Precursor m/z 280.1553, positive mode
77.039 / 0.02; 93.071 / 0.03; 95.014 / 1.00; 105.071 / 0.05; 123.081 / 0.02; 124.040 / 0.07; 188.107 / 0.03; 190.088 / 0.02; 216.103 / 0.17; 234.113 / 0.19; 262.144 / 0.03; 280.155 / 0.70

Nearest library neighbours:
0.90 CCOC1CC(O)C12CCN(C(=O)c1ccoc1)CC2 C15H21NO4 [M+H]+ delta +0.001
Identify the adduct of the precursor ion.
[M+H]+
Monoisotopic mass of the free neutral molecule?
279.1471
Possible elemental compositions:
C15H21NO4 (+3.5 ppm), C13H26FNS2 (-3.7 ppm), C16H22FNS (+8.3 ppm); 15 CHNOPSFCl formulas within 10 ppm
Chemical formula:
C15H21NO4
Output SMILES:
C12(CCN(C(=O)c3ccco3)CC1)C(O)CC2OCC
What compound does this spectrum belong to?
3-ethoxy-7-(furan-2-carbonyl)-7-azaspiro[3.5]nonan-1-ol
Which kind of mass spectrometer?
Bruker timsTOF Pro 2
Collision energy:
20/40/60 eV combined
CCS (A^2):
163.4
